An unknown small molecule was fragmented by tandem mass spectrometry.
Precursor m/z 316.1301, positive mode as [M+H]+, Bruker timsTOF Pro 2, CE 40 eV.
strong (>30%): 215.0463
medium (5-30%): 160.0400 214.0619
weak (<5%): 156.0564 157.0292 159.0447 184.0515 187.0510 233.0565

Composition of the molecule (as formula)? C16H17N3O4. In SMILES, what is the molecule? n1[nH]c(C(=O)NCC2(C)COC2)cc1-c1ccc2c(c1)OCO2.
